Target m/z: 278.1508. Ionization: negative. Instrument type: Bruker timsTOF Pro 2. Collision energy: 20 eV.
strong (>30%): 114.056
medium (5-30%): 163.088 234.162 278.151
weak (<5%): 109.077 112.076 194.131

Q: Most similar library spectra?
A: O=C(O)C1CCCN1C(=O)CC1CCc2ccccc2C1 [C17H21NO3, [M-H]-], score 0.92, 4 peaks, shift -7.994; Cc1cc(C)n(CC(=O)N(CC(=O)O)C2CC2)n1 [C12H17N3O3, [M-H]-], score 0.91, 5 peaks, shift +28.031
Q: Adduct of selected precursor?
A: [M-H]-
Q: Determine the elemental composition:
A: C14H21N3O3
Q: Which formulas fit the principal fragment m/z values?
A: 234.162 C13H20N3O-, 194.131 C10H16N3O-, 163.088 C9H11N2O-, 114.056 C5H8NO2-
Q: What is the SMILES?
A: Cc1nn(C)c(C)c1CCC(=O)N(CC(=O)O)C1CC1
Q: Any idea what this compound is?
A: 2-[N-cyclopropyl-3-(1,3,5-trimethyl-1H-pyrazol-4-yl)propanamido]acetic acid
